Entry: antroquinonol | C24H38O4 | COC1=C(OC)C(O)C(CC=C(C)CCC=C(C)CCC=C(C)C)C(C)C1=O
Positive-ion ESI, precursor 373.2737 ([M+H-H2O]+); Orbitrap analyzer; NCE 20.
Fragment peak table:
[109.1007, 30]
[169.0860, 100]
[181.0857, 71]
[373.2747, 78]
